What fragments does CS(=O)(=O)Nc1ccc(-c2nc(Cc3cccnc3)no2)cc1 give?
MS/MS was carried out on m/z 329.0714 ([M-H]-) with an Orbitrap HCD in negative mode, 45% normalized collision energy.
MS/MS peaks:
76.9703 | 37 CHO2S-
132.0332 | 90
133.0410 | 43
158.0363 | 64 C8H4N3O-
159.0441 | 71
194.0158 | 100
207.0805 | 34
208.0884 | 31 C13H10N3-
